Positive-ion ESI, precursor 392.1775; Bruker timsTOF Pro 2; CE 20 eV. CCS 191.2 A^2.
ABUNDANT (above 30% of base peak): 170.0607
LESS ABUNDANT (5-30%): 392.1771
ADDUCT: [M+H]+
CANDIDATE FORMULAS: C23H22FN3O2 (+1.6 ppm), C15H27ClFN7S (-4.9 ppm), C17H30ClF4NS (-5.5 ppm); 100 CHNOPSFCl formulas within 10 ppm
FORMULA: C23H22FN3O2
PRECURSOR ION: C23H23FN3O2+
GROUPS: amide, benzene ring, pyridine, piperidine, aryl fluoride
SMILES: O=C(NC1CCN(C(=O)Cc2cccc3cccnc23)CC1)c1ccccc1F
